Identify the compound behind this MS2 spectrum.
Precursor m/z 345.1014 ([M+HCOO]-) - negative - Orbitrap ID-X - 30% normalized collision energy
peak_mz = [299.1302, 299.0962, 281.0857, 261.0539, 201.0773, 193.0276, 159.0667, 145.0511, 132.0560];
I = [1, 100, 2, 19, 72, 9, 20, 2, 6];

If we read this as [M+HCOO]-, the neutral should be 345.1014 - 44.9982 = 300.1032 Da.
Within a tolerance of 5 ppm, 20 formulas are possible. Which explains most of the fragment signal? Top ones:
C12H14F2N4O3 -0.7 ppm, 87%
C11H21FO6S -3.6 ppm, 75%
C15H16N4OS -4.3 ppm, 91%
Note: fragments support C15H16N4OS best. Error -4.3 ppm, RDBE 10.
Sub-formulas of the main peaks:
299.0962 C15H15N4OS-, loss of formic acid from the adduct (CH2O2)
201.0773 C10H9N4O-, loss of C6H8O2S
159.0667 C8H7N4-, loss of C8H10O3S
132.0560 C7H6N3-, loss of C9H11NO3S
Candidate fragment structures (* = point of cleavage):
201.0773 *C(C)(O)CNc1ncnc2cnccc12
159.0667 *CNc1ncnc2cnccc12
132.0560 *c1ncnc2cnccc12
The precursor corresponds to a C15H16N4OS species with structure CC(O)(CNc1ncnc2cnccc12)Cc1ccsc1.
Stereochemistry: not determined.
